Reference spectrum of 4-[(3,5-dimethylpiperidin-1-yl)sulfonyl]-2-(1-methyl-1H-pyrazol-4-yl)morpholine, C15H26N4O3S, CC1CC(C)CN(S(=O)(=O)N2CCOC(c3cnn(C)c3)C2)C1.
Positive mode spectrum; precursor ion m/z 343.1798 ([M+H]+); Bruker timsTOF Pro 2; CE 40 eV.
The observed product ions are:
<pre>
(95.061, 67) [C5H7N2+]
(105.045, 27) [C6H5N2+]
(107.061, 31) [C6H7N2+]
(109.076, 73) [C6H9N2+]
(112.112, 49) [C7H14N+]
(121.076, 29) [C7H9N2+]
(136.088, 100) [C7H10N3+]
(167.106, 58)
</pre>
Collision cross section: 182.1
